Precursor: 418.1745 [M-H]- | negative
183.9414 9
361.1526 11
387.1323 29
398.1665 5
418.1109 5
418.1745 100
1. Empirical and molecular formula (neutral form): C22H24F3N3O2
2. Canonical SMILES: CNC(=O)N1CCCC(c2cccc(C(=O)NCc3ccc(C(F)(F)F)cc3)c2)C1
3. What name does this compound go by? N-METHYL-3-[3-({[4-(TRIFLUOROMETHYL)PHENYL]METHYL}CARBAMOYL)PHENYL]PIPERIDINE-1-CARBOXAMIDE
4. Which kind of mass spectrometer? Orbitrap ID-X
5. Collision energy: NCE 20
